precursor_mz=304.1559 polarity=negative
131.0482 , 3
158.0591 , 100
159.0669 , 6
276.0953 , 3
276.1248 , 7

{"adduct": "[M-H]-", "candidate_formulas": "C14H24FNO5 (-2.2 ppm), C15H25F2NOS (+2.2 ppm), C10H20F5N5 (-2.3 ppm), C18H19N5 (-2.8 ppm), C11H24N5O3P (+4.9 ppm); 8 CHNOPSFCl formulas within 5 ppm", "formula": "C18H19N5", "smiles": "c1n[nH]c(-c2cccc(NCc3ccc(C4CCC4)nc3)c2)n1", "instrument": "Orbitrap ID-X", "collision_energy": "45% (normalized)"}
